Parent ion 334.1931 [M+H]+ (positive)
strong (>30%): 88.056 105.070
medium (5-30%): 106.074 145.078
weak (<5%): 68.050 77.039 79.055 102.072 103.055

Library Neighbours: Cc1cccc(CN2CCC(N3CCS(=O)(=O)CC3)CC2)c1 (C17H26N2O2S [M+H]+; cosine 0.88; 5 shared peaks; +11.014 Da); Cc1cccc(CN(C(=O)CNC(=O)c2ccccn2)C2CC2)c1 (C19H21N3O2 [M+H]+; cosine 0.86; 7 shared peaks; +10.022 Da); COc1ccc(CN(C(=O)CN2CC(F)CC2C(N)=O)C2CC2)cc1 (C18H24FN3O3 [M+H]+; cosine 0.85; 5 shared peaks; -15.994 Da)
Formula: C18H24FN3O2
Fragments: 145.078 C6H10FN2O+, 105.070 C8H9+, 103.055 C8H7+, 88.056 C4H7FN+, 79.055 C6H7+, 77.039 C6H5+
Diagnostic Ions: 77.039 = phenyl
Rdbe: 8
Smiles: Cc1ccc(CN(C(=O)CN2CC(F)CC2C(N)=O)C2CC2)cc1
Instrument: Bruker timsTOF Pro 2
Collision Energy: 40 eV
Ccs: 181.9
